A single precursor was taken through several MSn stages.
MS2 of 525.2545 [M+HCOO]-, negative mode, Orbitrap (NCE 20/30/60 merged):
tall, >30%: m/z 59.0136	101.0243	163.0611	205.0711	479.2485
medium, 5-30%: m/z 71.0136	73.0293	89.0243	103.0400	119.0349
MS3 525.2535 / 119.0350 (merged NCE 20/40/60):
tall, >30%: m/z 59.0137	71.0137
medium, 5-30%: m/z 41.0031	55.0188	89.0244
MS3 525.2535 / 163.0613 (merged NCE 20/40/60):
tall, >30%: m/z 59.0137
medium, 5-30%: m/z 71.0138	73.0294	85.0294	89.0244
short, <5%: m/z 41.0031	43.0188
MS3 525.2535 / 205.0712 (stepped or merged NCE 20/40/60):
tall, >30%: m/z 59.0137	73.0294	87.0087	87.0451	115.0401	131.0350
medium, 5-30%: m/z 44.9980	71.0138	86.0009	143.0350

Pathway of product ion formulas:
C23H41O13-, minus C19H34O9 gives C4H7O4-
C23H41O13-, minus C17H30O8 gives C6H11O5-
C23H41O13-, minus C15H28O7 gives C8H13O6-
- Composition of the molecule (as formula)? C22H40O11
- Predicted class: Lipids and lipid-like molecules > Fatty Acyls > Fatty acyl glycosides
- Which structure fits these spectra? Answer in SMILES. CC(=CCCC(C)(C)O)CCOC1OC(COC2OC(C)C(O)C(O)C2O)C(O)C(O)C1O
